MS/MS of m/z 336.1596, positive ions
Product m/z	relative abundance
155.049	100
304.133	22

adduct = [M+H]+
neutral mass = 335.1521
candidate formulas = C13H23ClFN5O2 (-0.3 ppm), C21H21NO3 (+0.5 ppm), C14H27ClN3O2P (-1.8 ppm), C16H22ClN5O (+3.1 ppm), C10H24ClF2N5O3 (-3.7 ppm); 22 CHNOPSFCl formulas within 5 ppm
formula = C21H21NO3
fragments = 304.133 C20H18NO2+; 155.049 C11H7O+
smiles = COc1cccc(C(CNC(=O)c2cccc3ccccc23)OC)c1
instrument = Orbitrap ID-X
collision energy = NCE 20
